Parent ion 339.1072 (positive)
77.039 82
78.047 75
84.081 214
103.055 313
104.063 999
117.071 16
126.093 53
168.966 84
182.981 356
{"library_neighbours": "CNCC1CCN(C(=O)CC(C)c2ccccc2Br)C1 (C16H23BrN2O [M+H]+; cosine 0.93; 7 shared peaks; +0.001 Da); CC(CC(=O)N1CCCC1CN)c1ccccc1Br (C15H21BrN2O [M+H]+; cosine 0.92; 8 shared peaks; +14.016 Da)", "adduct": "[M+H]+", "neutral_mass": "338.0994", "formula": "C16H23BrN2O", "diagnostic_ions": "77.039 = phenyl", "smiles": "CNCC1CCCN1C(=O)CC(C)c1ccccc1Br", "instrument": "Bruker timsTOF Pro 2", "collision_energy": "60 eV", "ccs": "164.8"}
